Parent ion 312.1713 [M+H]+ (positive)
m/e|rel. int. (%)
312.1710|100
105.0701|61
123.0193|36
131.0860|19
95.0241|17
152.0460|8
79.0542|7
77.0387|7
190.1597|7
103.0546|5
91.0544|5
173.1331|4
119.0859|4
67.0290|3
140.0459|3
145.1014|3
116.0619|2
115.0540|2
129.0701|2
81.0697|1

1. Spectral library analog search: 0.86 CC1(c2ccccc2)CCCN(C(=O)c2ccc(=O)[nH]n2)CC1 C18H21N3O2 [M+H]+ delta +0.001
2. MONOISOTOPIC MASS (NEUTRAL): 311.1634
3. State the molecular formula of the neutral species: C18H21N3O2
4. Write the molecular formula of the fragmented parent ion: C18H22N3O2+
5. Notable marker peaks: 91.0544 = benzyl/tropylium, 77.0387 = phenyl
6. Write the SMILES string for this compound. C(c1ccc(C)cc1)C1CCCN(C(=O)c2ccc(=O)[nH]n2)C1
7. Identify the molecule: 6-{3-[(4-methylphenyl)methyl]piperidine-1-carbonyl}-2,3-dihydropyridazin-3-one
8. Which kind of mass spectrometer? Bruker timsTOF Pro 2
9. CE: 20/40/60 eV combined
10. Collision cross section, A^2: 169.7
